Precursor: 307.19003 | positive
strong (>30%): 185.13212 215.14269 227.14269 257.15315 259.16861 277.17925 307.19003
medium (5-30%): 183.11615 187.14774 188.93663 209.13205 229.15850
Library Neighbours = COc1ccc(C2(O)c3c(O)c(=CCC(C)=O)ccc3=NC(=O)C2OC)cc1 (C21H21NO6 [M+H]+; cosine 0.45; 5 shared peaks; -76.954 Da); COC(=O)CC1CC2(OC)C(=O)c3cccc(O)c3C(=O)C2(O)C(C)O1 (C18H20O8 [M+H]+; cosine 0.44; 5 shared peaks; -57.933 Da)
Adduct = [M+H]+
Formula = C18H26O4
Fragments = 277.17925 C17H25O3+, 257.15315 C17H21O2+, 227.14269 C16H19O+, 215.14269 C15H19O+, 185.13212 C14H17+
Neutral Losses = CH2O (formaldehyde) to 277.17925
Groups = ester, ketone, methoxy
Smiles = COC(=O)CCC1(C)C(C)=CC(=O)C23COCC2CCCC13
Instrument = Orbitrap ID-X
Collision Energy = NCE 20/30 merged
